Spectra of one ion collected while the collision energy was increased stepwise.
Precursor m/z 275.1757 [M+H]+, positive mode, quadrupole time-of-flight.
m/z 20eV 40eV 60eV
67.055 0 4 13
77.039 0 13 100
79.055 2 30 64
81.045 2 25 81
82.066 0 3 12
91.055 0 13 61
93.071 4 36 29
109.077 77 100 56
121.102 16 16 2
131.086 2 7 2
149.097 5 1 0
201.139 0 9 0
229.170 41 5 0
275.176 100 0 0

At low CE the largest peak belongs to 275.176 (C16H23N2O2+); by high CE, 77.039 (C6H5+) is largest.
- Annotate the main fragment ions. 229.170 C15H21N2+; 121.102 C9H13+; 109.077 C6H9N2+; 93.071 C7H9+; 91.055 C7H7+; 81.045 C4H5N2+; 79.055 C6H7+; 77.039 C6H5+
- Proposed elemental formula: C16H22N2O2
- SMILES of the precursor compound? O=C(O)C1(n2cc(C3CC3)cn2)CCCC2(CCC2)C1
